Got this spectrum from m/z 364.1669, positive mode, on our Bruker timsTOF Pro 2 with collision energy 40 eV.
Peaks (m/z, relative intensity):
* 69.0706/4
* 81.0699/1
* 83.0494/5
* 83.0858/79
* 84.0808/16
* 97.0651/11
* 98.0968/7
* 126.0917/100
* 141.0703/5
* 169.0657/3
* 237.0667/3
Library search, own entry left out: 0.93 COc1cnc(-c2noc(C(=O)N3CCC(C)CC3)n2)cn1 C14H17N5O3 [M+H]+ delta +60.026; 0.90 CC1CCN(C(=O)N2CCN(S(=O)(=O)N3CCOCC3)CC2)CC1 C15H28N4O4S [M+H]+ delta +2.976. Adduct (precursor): [M+H]+. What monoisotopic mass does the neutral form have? 363.1583. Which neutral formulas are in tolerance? C11H22FN9O2S (-1.4 ppm), C21H21N3O3 (+3.7 ppm), C19H23F2N3S (+4.3 ppm), C16H22ClN7O (+6.0 ppm), C15H26FN3O4S (-8.8 ppm); 65 CHNOPSFCl formulas within 10 ppm. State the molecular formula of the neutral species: C21H21N3O3. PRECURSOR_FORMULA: C21H22N3O3+. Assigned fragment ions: 126.0917 C7H12NO+; 84.0808 C5H10N+; 83.0858 C6H11+. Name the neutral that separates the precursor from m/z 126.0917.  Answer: C14H10N2O2. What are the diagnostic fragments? 84.0808 = tetrahydropyridinium (piperidine type). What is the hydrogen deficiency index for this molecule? 13. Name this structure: 4-methyl-1-[3-(3-phenoxyphenyl)-1,2,4-oxadiazole-5-carbonyl]piperidine. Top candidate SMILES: c1cc(Oc2ccccc2)cc(-c2noc(C(=O)N3CCC(C)CC3)n2)c1.
